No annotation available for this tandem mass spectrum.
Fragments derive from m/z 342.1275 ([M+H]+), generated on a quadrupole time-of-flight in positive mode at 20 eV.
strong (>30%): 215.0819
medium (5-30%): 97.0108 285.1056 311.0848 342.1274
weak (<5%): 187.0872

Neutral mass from [M+H]+: 342.1275 - 1.0073 = 341.1202 Da.
A 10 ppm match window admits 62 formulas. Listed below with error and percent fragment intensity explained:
C11H19N9S2 -0.8 ppm, 100%
C18H19N3O2S +1.2 ppm, 100%
C12H25Cl2N5S -1.6 ppm, 100%
C10H23N5O4S2 +3.2 ppm, 100%
C13H20ClN7S +3.8 ppm, 100%
Tied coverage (C18H19N3O2S / C11H19N9S2). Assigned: C18H19N3O2S | +1.2 ppm | RDBE 11
Taking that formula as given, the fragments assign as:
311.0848 C17H15N2O2S+, loss of methylamine (CH5N)
215.0819 C12H11N2O2+, loss of C6H9NS
97.0108 C5H5S+, loss of C13H15N3O2
Match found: C18H19N3O2S / COc1ccccc1-c1nn(C)cc1C(=O)N(C)Cc1ccsc1
